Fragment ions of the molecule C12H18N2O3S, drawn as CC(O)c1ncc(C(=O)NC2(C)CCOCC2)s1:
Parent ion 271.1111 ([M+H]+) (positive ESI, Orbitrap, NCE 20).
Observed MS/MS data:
97.065 100 C6H9O+
173.038 7 C6H9N2O2S+
253.100 8 C12H17N2O2S+
271.111 20 C12H19N2O3S+
